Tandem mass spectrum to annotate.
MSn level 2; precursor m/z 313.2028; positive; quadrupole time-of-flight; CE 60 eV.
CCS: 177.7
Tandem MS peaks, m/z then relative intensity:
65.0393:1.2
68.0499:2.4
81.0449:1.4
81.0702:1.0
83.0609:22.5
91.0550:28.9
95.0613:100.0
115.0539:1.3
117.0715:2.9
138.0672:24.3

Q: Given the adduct [M+H]+, what is the neutral mass? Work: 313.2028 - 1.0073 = 312.1955 Da.
Note: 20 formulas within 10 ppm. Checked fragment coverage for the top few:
C18H24N4O +1.6 ppm, 100%
C15H25FN4O2 -2.0 ppm, 99%
C16H29N2O2P -3.7 ppm, 99%
Fragment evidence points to C18H24N4O; deviation +1.6 ppm, 9 rings plus double bonds.
Main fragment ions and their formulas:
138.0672 C6H8N3O+, loss of C12H17N
95.0613 C5H7N2+, loss of C13H18N2O
91.0550 C7H7+, loss of C11H18N4O; benzyl/tropylium
83.0609 C4H7N2+, loss of C14H18N2O
Rough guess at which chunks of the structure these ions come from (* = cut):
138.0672 *C(=O)NCc1ccnn1C
95.0613 *Cc1ccnn1C
91.0550 *Cc1ccccc1
83.0609 *c1ccnn1C
Assigned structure Cn1nccc1CNC(=O)NC1(Cc2ccccc2)CCCC1; molecular formula C18H24N4O.
